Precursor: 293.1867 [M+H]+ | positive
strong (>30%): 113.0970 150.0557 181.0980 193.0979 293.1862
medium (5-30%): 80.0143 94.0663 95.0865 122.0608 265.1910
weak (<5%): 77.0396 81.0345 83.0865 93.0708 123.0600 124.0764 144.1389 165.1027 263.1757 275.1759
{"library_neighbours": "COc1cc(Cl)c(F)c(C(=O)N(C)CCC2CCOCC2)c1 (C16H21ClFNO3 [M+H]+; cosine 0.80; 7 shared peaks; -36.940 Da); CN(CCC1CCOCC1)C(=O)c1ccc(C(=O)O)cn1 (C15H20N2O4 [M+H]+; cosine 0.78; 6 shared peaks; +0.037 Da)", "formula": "C16H24N2O3", "fragments": "193.0979 C10H13N2O2+, 181.0980 C9H13N2O2+, 150.0557 C8H8NO2+, 122.0608 C7H8NO+, 113.0970 C7H13O+, 95.0865 C7H11+, 94.0663 C6H8N+, 80.0143 C4H2NO+", "smiles": "C1COCCC1CCN(C)C(=O)c1onc2c1CCCC2", "instrument": "Bruker timsTOF Pro 2", "collision_energy": "stepped 20/40/60 eV", "ccs": "173.1"}
